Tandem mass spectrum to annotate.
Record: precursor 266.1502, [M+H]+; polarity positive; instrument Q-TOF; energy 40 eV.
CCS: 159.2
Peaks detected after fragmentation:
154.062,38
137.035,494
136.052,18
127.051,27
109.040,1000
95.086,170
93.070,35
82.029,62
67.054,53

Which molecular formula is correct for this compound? C13H19N3O3
Any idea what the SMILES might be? COc1cnc(C(=O)NCC2CCCCC2O)nc1
Record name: N-{[(1S,2R)-2-hydroxycyclohexyl]methyl}-5-methoxypyrimidine-2-carboxamide
